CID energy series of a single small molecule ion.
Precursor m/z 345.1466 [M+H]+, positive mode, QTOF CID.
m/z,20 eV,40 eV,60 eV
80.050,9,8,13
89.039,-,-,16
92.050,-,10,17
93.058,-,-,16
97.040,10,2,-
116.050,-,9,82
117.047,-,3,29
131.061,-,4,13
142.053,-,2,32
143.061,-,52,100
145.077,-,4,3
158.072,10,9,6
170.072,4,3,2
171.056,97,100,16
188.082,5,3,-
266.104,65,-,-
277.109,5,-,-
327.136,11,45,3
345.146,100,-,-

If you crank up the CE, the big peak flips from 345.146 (C19H17N6O+) to 143.061 (C9H7N2+).
1. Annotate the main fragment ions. 327.136 C19H15N6+, 266.104 C14H12N5O+, 171.056 C10H7N2O+, 158.072 C9H8N3+, 143.061 C9H7N2+, 142.053 C9H6N2+, 93.058 C6H7N+, 92.050 C6H6N+
2. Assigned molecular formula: C19H16N6O
3. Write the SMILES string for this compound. n1(Cc2ccncc2)ccc(NC(=O)c2cccc(-n3cccn3)c2)n1
